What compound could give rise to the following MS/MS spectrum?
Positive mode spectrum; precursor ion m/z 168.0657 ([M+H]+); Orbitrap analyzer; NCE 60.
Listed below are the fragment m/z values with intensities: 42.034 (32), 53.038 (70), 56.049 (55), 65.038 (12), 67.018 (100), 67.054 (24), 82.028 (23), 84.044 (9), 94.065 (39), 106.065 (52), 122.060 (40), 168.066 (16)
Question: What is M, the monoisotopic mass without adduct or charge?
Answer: 167.0582
Question: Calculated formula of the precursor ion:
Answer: C8H10NO3+
Question: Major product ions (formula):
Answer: 122.060 C7H8NO+; 106.065 C7H8N+; 94.065 C6H8N+
Question: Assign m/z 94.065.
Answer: C6H8N+
Question: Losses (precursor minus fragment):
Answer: CH2O2 (formic acid (or H2O + CO)) to 122.060
Question: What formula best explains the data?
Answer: C8H9NO3
Question: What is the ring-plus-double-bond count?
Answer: 5
Question: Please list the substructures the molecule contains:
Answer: carboxylic acid; pyridine
Question: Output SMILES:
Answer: Cc1cc(=O)c(C(=O)O)cn1C
